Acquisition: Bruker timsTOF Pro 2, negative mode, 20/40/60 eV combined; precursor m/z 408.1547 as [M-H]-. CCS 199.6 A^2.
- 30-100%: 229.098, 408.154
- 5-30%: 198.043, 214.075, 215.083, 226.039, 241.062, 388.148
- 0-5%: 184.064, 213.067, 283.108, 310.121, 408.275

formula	C20H22F3N3O3
smiles	O=C(Nc1cccc(-c2cc(OC)cc(OC)c2)n1)C1CCN(CC(F)(F)F)C1
name	N-[6-(3,5-dimethoxyphenyl)pyridin-2-yl]-1-(2,2,2-trifluoroethyl)pyrrolidine-3-carboxamide
